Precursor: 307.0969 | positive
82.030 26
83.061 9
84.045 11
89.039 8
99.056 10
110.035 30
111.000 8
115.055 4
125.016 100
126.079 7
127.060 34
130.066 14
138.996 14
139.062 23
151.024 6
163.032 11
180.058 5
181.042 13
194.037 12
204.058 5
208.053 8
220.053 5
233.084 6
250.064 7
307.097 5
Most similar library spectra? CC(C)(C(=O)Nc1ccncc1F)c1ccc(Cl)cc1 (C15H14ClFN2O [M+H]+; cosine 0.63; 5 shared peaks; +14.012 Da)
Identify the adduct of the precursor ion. [M+H]+
Based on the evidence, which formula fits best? C14H15ClN4O2
Can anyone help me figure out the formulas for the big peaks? 194.037 C10H9ClNO+; 181.042 C10H10ClO+; 139.062 C5H7N4O+; 130.066 C9H8N+; 127.060 C4H7N4O+; 125.016 C7H6Cl+; 110.035 C4H4N3O+; 82.030 C4H4NO+
Groups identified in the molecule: amide, alcohol, benzene ring, pyrrolidine, aryl chloride
Resolved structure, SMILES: Cn1cc(C(=O)N2CCC(O)C2c2ccc(Cl)cc2)nn1
Identify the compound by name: rac-(2R,3R)-2-(4-chlorophenyl)-1-(1-methyl-1H-1,2,3-triazole-4-carbonyl)pyrrolidin-3-ol
Instrument: Bruker timsTOF Pro 2
CE: 20/40/60 eV combined
